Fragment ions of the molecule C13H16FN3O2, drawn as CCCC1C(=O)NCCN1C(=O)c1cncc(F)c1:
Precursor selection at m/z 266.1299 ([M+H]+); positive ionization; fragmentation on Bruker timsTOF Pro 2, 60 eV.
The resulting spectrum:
picco 75.0112: 4
picco 76.0192: 18
picco 96.0256: 100 = C5H3FN+
picco 98.0410: 5 = C5H5FN+
picco 124.0198: 18 = C6H3FNO+
picco 126.0352: 3 = C6H5FNO+
CCS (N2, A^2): 164.2
